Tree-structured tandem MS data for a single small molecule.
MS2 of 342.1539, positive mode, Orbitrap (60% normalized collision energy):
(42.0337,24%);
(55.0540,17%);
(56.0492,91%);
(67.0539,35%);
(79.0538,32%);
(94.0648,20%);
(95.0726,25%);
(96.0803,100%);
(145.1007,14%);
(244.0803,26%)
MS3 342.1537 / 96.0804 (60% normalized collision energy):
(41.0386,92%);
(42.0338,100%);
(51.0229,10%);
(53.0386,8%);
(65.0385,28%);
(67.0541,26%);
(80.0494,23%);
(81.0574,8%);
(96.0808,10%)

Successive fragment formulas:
C15H19F3N5O+, minus C9H9F3N4O gives C6H10N+
Identify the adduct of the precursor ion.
[M+H]+
Composition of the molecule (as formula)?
C15H18F3N5O
Enter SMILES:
Cc1c(N2CCC3(CCO3)CC2)nn2c(C(F)(F)F)nnc2c1C
